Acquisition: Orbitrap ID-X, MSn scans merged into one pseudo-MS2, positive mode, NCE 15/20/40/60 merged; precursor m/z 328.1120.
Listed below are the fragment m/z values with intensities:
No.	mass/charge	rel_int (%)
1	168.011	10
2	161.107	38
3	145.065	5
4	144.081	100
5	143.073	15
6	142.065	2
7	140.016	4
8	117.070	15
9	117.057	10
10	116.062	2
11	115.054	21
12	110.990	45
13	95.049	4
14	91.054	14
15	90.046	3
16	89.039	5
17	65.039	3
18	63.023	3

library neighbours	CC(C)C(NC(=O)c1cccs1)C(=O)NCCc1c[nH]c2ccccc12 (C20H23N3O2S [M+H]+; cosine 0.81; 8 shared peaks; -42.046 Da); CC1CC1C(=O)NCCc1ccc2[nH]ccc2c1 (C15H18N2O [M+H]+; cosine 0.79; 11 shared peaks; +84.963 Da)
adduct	[M+H]+
formula	C17H17N3O2S
fragments	161.107 C10H13N2+; 144.081 C10H10N+; 143.073 C10H9N+; 115.054 C9H7+; 110.990 C5H3OS+
smiles	O=C(CNC(=O)c1cccs1)NCCc1c[nH]c2ccccc12
name	N-[2-(1H-indol-3-yl)ethyl]-2-[(thiophen-2-yl)formamido]acetamide
